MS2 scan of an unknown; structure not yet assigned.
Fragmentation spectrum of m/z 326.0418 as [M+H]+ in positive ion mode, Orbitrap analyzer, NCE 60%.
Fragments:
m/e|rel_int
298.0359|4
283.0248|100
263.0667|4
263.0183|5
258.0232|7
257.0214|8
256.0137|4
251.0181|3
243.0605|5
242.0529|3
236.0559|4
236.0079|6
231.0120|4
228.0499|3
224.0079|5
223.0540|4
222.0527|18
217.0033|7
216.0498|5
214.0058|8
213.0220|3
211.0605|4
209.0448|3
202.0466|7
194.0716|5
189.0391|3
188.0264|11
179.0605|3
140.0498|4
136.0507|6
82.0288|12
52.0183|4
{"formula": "C13H7ClF3N5", "smiles": "FC(F)(F)c1cc(-c2cncc(-c3nn[nH]n3)c2)ccc1Cl"}
